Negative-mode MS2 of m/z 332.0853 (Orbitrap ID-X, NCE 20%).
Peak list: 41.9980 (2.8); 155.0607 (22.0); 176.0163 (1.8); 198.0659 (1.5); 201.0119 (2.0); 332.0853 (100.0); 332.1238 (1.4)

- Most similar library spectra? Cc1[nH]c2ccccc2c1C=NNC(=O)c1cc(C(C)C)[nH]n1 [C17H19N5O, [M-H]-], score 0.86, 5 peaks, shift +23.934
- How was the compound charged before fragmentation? [M-H]-
- What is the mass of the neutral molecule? 333.0936
- what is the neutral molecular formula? C19H15N3OS
- Elemental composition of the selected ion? C19H14N3OS-
- What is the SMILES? Cc1[nH]c2ccccc2c1C=NNC(=O)c1csc2ccccc12
